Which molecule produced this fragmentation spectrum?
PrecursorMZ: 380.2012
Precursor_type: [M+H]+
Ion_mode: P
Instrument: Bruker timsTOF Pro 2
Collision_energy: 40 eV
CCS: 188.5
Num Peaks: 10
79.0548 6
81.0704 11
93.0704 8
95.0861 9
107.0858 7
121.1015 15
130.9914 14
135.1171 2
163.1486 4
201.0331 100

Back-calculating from [M+H]+, 380.2012 - 1.0073 yields a neutral mass of 379.1939 Da.
Within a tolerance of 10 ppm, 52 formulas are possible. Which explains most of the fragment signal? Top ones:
C16H30FN3O4S -0.5 ppm, 100%
C19H29N3O3S +2.5 ppm, 100%
C17H31F2N3S2 +3.1 ppm, 92%
C22H25F4N +4.2 ppm, 92%
C20H22FN7 +4.9 ppm, 92%
Tie-break: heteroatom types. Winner C19H29N3O3S (+2.5 ppm, RDBE 7); runner-up C16H30FN3O4S needs more element kinds.
The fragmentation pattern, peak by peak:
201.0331 C7H9N2O3S+, loss of C12H21N
130.9914 C3H3N2O2S+, loss of C16H27NO
121.1015 C9H13+, loss of C10H17N3O3S
95.0861 C7H11+, loss of C12H19N3O3S
81.0704 C6H9+, loss of C13H21N3O3S
Conclusion: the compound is C1(n2cc(S(=O)(=O)N3CCCC3CC3CC4CCC3C4)cn2)CCOC1, formula C19H29N3O3S.
